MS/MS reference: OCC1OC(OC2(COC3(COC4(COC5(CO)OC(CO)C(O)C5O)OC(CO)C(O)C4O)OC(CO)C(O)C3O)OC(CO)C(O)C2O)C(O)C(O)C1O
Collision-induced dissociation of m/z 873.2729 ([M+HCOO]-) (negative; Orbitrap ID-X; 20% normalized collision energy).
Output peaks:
179.0552/9, 647.2025/6 C24H39O20-, 827.2646/100 C30H51O26-
